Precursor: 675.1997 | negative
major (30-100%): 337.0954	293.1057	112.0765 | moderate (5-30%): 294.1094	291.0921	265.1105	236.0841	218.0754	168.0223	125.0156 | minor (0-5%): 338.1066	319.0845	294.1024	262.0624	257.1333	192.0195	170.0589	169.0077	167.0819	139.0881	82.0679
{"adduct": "[2M-H]-", "formula": "C16H19ClN2O4", "smiles": "CNC(=O)C1CCC(C(=O)O)N(C(=O)c2cccc(Cl)c2C)C1", "instrument": "Bruker timsTOF Pro 2", "collision_energy": "60 eV", "ccs": "254.8"}
